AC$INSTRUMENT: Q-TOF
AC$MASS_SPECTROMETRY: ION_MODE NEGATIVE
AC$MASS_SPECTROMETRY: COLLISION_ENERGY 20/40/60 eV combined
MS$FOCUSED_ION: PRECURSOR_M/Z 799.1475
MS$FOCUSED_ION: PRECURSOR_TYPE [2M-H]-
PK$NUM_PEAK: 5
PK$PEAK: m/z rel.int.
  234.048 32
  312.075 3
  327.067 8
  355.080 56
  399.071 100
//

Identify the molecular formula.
C19H11F3N4O3
Write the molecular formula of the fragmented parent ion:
C38H21F6N8O6-
